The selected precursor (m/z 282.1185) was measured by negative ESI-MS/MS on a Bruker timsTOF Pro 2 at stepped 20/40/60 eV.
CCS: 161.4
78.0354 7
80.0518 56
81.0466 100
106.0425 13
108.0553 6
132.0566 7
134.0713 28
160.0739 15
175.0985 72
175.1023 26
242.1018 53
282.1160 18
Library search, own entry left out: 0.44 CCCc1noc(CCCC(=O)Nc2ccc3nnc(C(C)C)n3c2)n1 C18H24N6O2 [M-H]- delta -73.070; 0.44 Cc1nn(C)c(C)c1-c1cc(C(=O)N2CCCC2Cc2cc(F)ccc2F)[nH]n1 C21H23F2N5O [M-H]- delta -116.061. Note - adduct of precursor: [M-H]-. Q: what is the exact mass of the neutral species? 283.1245. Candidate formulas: C11H22FNO4S (+1.5 ppm), C12H15F2N5O (+4.6 ppm), C14H21NO3S (+5.5 ppm); 20 CHNOPSFCl formulas within 10 ppm. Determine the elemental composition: C12H15F2N5O. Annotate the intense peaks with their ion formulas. 175.0985 C9H11N4-, 134.0713 C7H8N3-, 132.0566 C7H6N3-, 108.0553 C5H6N3-, 78.0354 C5H4N-. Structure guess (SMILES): FC(F)CNC(=O)c1c(C)nn(C)c1-n1ccnc1C.
